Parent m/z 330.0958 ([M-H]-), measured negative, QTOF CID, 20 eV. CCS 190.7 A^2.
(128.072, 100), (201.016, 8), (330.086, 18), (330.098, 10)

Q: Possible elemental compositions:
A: C15H16F3NO4 (-0.2 ppm), C13H13N7O4 (+0.5 ppm), C12H23ClFNO4S (+3.1 ppm), C10H17N7O4S (-9.7 ppm); 63 CHNOPSFCl formulas within 10 ppm
Q: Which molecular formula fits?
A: C15H16F3NO4
Q: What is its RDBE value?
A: 7
Q: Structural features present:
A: carboxylic acid; amide; benzene ring; piperidine; trifluoromethyl
Q: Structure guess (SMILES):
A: O=C(O)C1CCN(C(=O)Cc2ccc(OC(F)(F)F)cc2)CC1
